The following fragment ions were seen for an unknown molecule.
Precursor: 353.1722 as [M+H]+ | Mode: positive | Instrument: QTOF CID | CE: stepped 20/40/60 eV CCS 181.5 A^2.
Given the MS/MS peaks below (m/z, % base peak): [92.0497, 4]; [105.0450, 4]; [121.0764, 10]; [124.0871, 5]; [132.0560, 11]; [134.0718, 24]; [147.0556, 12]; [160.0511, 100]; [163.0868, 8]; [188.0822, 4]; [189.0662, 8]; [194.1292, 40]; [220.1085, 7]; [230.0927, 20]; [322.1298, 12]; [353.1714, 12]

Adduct [M+H]+ -> M = 353.1722 - 1.0073 = 352.1649 Da
Mass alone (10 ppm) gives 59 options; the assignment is C18H20N6O2, error +0.4 ppm, RDBE 12.
Subformula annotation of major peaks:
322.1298 C17H16N5O2+, loss of methylamine (CH5N)
230.0927 C12H12N3O2+, loss of C6H9N3
194.1292 C10H16N3O+, loss of C8H5N3O
160.0511 C8H6N3O+, loss of C10H15N3O
134.0718 C7H8N3+, loss of C11H13N3O2
Fragment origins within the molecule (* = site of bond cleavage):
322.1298 *C(=O)CCC(C(=O)Nc1nc2ccccc2[nH]1)C(*)c1ccnn1C
230.0927 *C(=O)CCC(*)C(=O)Nc1nc2ccccc2[nH]1
194.1292 *C1CCC(=O)N(C)C1c1ccnn1C
160.0511 *C(=O)Nc1nc2ccccc2[nH]1
Note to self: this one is CN1C(=O)CCC(C(=O)Nc2nc3ccccc3[nH]2)C1c1ccnn1C, C18H20N6O2.
